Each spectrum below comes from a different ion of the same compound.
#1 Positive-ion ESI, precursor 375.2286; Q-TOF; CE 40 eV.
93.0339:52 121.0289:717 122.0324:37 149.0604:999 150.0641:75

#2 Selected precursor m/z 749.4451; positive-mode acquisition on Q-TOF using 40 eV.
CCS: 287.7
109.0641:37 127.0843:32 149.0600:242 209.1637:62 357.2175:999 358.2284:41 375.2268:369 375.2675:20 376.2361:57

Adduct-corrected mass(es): 374.2213 from 375.2286 as [M+H]+, 374.2189 from 749.4451 as [2M+H]+.
1. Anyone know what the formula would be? C21H30N2O4
2. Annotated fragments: from the [M+H]+ precursor, 149.0604 C9H9O2+; 121.0289 C7H5O2+; 93.0339 C6H5O+
3. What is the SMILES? CCOc1ccc(C(=O)N2CCC(NC(=O)CC3(O)CCCC3)CC2)cc1
